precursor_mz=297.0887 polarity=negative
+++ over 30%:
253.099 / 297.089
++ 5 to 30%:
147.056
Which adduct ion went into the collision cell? [M-H]-
Composition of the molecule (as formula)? C16H14N2O4
What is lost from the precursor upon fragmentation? CO2 (carbon dioxide) to 253.099
Structure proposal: O=C(O)c1ccc(C(=O)N2CCOc3ccccc3C2)cn1
Which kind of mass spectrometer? Bruker timsTOF Pro 2
Energy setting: 20 eV
CCS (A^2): 177.1
